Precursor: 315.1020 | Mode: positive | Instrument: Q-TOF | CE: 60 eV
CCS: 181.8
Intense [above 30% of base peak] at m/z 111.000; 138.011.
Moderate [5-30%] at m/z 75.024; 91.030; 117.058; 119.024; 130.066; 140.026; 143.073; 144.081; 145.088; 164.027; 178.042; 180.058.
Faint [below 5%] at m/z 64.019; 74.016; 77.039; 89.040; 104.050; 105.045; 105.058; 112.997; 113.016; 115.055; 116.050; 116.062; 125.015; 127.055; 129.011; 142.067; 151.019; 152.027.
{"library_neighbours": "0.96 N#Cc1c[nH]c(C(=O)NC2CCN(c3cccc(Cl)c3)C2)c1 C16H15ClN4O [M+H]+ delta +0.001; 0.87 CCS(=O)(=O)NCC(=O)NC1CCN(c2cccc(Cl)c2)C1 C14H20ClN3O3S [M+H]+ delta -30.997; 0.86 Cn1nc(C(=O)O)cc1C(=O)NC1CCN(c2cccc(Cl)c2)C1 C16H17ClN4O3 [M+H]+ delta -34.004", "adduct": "[M+H-H2O]+", "formula": "C16H17ClN4O2", "groups": "carboxylic acid; tertiary amine; benzene ring; piperazine; pyrimidine; aryl chloride", "smiles": "O=C(O)c1ccc(Cl)c(CN2CCN(c3ncccn3)CC2)c1"}
